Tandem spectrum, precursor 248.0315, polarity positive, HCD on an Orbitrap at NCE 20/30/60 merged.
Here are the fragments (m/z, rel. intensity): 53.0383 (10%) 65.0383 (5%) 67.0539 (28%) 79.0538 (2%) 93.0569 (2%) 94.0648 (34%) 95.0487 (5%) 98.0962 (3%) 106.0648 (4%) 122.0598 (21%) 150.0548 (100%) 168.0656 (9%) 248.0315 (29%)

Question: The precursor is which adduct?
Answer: [M+H]+
Question: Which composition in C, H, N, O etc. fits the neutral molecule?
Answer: C8H10NO6P
Question: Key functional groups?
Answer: aldehyde, phenol, phosphate, pyridine
Question: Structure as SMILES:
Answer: O(Cc1cnc(C)c(O)c1C=O)P(=O)(O)O
Question: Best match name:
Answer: pyridoxal phosphate
Question: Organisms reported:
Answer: Homo sapiens, Escherichia coli
